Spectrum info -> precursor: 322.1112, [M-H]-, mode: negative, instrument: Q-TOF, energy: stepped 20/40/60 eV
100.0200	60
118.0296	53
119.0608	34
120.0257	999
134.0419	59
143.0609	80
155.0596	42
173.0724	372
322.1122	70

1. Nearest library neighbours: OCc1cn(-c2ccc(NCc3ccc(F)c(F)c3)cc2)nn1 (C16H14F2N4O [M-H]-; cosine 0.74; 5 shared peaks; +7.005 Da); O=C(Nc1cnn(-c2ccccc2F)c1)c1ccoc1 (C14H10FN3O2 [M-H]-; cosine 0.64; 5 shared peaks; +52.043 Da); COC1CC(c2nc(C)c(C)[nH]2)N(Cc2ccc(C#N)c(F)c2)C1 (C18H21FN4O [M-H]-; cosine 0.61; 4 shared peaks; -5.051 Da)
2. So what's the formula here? C17H14FN5O
3. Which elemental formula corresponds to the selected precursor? C17H13FN5O-
4. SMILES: N#Cc1ccc(F)cc1CNc1ccc(-n2cc(CO)nn2)cc1
